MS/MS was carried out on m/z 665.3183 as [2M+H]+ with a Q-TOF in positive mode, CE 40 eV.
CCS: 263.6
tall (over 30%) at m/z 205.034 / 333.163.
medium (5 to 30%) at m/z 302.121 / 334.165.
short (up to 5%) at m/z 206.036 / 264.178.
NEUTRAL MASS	332.1558
FORMULA	C18H24N2O2S
